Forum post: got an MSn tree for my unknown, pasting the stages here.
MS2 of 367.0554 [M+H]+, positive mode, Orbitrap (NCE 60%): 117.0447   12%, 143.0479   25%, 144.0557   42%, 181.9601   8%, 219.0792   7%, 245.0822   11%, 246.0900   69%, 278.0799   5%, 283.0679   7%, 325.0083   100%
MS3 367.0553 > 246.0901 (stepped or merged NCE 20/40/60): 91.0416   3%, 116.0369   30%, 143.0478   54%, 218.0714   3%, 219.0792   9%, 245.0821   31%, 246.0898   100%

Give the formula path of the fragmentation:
C18H16BrN4+ -(C3H6Br)-> C15H10N4+
FORMULA	C18H15BrN4
SMILES	CCCn1c(-c2ccc(Br)cc2)nc2nc3ccccc3nc21
